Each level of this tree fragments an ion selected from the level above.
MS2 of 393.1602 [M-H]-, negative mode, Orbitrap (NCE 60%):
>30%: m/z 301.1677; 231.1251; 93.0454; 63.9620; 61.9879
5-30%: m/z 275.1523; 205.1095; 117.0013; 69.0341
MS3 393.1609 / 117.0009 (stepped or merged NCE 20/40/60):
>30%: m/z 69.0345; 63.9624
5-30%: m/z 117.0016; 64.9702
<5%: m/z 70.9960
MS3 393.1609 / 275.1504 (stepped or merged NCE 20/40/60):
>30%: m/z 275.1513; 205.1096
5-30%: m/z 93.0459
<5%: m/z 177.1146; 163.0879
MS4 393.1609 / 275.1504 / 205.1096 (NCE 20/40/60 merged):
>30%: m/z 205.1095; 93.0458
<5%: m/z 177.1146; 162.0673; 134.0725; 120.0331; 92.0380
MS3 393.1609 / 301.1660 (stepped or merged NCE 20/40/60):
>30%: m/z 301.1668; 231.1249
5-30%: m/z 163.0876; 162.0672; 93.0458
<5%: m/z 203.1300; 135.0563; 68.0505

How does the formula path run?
C18H25N4O4S-, minus C14H20N4O2 gives C4H5O2S-
C18H25N4O4S-, minus C4H6O2S gives C14H19N4O2-, minus C4H6O gives C10H13N4O-
C18H25N4O4S-, minus C2H4O2S gives C16H21N4O2-
Formula	C18H26N4O4S
Smiles	CC(C)C(=O)Nc1cc(C(=O)N2CCN(C3CCS(=O)(=O)C3)CC2)ccn1
